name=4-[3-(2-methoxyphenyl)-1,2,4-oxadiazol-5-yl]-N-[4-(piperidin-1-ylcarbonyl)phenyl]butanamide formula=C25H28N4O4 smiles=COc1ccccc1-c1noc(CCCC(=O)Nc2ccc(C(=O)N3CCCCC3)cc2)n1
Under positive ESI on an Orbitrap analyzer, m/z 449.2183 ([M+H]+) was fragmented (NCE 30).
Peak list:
high, 30-100%: 301.1547
mid, 5-30%: 364.1286; 245.0920; 216.0656; 203.0814; 273.1599; 205.1335
low, 0-5%: 120.0444; 217.0972; 112.0755; 149.0709; 449.2173
